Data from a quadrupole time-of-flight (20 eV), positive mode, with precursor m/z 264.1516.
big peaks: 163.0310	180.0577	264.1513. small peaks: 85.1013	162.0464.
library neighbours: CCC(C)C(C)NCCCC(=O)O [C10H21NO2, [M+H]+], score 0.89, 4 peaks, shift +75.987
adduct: [M+H]+
candidate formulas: C14H18FN3O (+3.5 ppm), C17H17N3 (+7.9 ppm), C11H22FN3OS (-9.3 ppm); 10 CHNOPSFCl formulas within 10 ppm
formula: C14H18FN3O
precursor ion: C14H19FN3O+
fragments: 180.0577 C8H7FN3O+, 163.0310 C8H4FN2O+, 85.1013 C6H13+
groups: amide; pyridine; imidazole; aryl fluoride
smiles: O=C(NC(C)C(C)(C)C)c1nc2ccccn2c1F
name: N-(3,3-dimethylbutan-2-yl)-3-fluoroimidazo[1,2-a]pyridine-2-carboxamide
